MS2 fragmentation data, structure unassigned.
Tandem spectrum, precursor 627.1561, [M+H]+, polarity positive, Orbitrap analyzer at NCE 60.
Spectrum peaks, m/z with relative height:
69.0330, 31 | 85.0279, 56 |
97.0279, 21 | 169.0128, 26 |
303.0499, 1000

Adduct [M+H]+ -> M = 627.1561 - 1.0073 = 626.1488 Da
With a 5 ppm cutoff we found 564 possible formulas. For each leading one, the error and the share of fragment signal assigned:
C23H27ClN8O11 +0.1 ppm, 100%
C29H24F6N2O7 +0.1 ppm, 100%
C34H28Cl2N4O4 +0.1 ppm, 100%
C37H23FN2O7 -0.2 ppm, 100%
C27H30O17 +0.8 ppm, 100%
Equal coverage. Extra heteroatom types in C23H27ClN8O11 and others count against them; C27H30O17 stands (+0.8 ppm, RDBE 13).
Can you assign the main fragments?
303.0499 C15H11O7+, loss of C12H20O10
85.0279 C4H5O2+, loss of C23H26O15
69.0330 C4H5O+, loss of C23H26O16
Occurs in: Rhodiola rosea
The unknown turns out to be Linocinamarin; its formula is C27H30O17 and its SMILES is O=c1c(OC2OC(CO)C(O)C(O)C2O)c(-c2ccc(O)cc2)oc2c(OC3OC(CO)C(O)C(O)C3O)c(O)cc(O)c12.
Chiral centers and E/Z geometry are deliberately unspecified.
